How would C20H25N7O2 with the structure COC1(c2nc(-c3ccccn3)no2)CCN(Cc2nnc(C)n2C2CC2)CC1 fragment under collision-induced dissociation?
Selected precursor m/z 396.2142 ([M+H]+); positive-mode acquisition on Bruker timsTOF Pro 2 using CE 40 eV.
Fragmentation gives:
99.081 23 [C6H11O+]; 110.060 88 [C6H8NO+]; 122.060 28; 126.092 283 [C7H12NO+]; 132.056 86 [C7H6N3+]; 172.088 114 [C10H10N3+]; 200.083 169 [C11H10N3O+]; 213.115 27 [C12H13N4+]; 241.109 91 [C13H13N4O+]; 243.125 331 [C13H15N4O+]; 273.135 1000 [C14H17N4O2+]
CCS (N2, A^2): 191.0
